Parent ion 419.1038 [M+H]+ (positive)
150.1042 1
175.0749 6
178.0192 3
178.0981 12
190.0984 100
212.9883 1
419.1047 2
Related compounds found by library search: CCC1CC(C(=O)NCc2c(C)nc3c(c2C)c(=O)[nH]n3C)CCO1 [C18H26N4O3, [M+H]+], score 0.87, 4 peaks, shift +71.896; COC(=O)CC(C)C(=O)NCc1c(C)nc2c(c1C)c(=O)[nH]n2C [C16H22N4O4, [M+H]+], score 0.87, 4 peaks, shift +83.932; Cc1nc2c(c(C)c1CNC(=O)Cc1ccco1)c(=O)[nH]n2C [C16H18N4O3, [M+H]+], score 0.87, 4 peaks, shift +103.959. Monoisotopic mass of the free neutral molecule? 418.0963. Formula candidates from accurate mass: C12H19F4N6O2PS (+0.3 ppm), C20H20Cl2N4O2 (+0.5 ppm), C13H18F4N4O5S (+7.5 ppm), C11H21F2N6O5PS (-8.3 ppm); 259 CHNOPSFCl formulas within 10 ppm. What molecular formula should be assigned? C20H20Cl2N4O2. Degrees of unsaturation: 12. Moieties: amide; benzene ring; pyridine; pyrazole; aryl chloride. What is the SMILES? Cc1nc2c(c(C)c1CNC(=O)C1CC1c1ccc(Cl)c(Cl)c1)c(=O)[nH]n2C. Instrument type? Bruker timsTOF Pro 2. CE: 40 eV. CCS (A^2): 207.2.
